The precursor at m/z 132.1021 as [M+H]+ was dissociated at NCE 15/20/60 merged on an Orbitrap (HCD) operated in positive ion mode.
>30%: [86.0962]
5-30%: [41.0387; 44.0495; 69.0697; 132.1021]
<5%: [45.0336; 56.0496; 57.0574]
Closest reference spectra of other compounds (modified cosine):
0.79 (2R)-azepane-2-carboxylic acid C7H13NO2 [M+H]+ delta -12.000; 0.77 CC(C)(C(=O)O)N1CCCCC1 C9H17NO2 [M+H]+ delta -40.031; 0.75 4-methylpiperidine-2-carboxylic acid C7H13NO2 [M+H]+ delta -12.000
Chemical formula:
C6H13NO2
Annotated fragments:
86.0962 C5H12N+; 69.0697 C5H9+; 44.0495 C2H6N+
Motif-indicating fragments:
86.0962 = leucine/isoleucine immonium
Index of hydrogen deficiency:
1
What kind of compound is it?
Amino acids, peptides, and analogues
npclassifier:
Amino acids and Peptides > Small peptides
Which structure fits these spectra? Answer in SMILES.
CCC(C)C(N)C(=O)O
Molecule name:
D-Isoleucine
Which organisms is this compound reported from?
Caenorhabditis elegans, Homo sapiens, Escherichia coli, Vicia faba and 15 more
